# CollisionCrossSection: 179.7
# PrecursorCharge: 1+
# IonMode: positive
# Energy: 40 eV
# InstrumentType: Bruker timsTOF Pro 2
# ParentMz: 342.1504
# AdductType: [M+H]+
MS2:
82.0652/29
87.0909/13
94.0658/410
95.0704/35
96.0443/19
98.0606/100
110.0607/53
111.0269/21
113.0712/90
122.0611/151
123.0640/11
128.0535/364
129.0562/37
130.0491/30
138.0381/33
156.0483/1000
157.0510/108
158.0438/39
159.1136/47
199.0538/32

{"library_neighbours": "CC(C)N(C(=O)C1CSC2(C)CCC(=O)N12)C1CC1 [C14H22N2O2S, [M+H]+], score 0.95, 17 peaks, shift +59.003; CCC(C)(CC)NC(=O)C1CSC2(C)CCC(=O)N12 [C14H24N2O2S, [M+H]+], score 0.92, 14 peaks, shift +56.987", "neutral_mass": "341.1409", "candidate_formulas": "C14H28ClNO4S (+1.1 ppm), C13H26ClFN3O2P (-1.2 ppm), C15H23F4NOS (-1.5 ppm), C15H23N3O4S (+6.4 ppm); 50 CHNOPSFCl formulas within 10 ppm", "formula": "C15H23N3O4S", "precursor_ion": "C15H24N3O4S+", "fragments": "156.0483 C7H10NOS+, 128.0535 C6H10NS+, 122.0611 C7H8NO+, 98.0606 C5H8NO+, 94.0658 C6H8N+", "smiles": "CCOC(=O)N1CCN(C(=O)C2CSC3(C)CCC(=O)N23)CC1"}
